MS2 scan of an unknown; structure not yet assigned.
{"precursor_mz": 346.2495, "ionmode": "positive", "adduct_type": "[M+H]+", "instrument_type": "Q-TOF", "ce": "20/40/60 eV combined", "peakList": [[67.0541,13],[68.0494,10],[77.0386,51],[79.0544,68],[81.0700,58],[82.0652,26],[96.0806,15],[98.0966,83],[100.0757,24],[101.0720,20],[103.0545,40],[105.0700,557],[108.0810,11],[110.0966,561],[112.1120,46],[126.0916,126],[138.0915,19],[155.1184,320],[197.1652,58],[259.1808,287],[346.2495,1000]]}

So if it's [M+H]+, the molecule itself is 346.2495 - 1.0073 = 345.2422 Da.
There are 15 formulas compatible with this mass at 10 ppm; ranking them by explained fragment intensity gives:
C20H31N3O2 +1.7 ppm, 99%
C13H28FN9O +6.2 ppm, 98%
C16H27N9 +9.5 ppm, 64%
C25H31N -9.9 ppm, 64%
C13H31N9S -0.3 ppm, 63%
With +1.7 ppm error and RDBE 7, C20H31N3O2 fits the fragments better than the alternatives.
Interpretation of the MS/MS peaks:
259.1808 C16H23N2O+, loss of morpholine (C4H9NO)
197.1652 C11H21N2O+, loss of C9H11NO
155.1184 C8H15N2O+, loss of C12H17NO
126.0916 C7H12NO+, loss of C13H20N2O
110.0966 C7H12N+, loss of C13H20N2O2
105.0700 C8H9+, loss of C12H23N3O2
98.0966 C6H12N+, loss of C14H20N2O2
81.0700 C6H9+, loss of C14H23N3O2
79.0544 C6H7+, loss of C14H25N3O2
Fragments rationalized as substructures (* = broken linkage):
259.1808 *CC1CCCCN1CC(=O)NC(C)c1ccccc1
197.1652 *CN1CCCCC1CN1CCOCC1
155.1184 *CC1CCCCN1CC(=O)N*
110.0966 *CC1CCCCN1C*
Final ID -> N1(CC(=O)NC(C)c2ccccc2)CCCCC1CN1CCOCC1 | C20H31N3O2
